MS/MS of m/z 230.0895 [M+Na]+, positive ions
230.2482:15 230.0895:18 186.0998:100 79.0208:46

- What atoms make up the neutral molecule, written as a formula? C10H13N3O2
- Which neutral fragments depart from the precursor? CO2 (carbon dioxide) to 186.0998
- Elucidated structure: CN(C)c1cc(C(=O)O)nnc1C1CC1
- Instrument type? Orbitrap ID-X
- Collision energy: 30% (normalized)
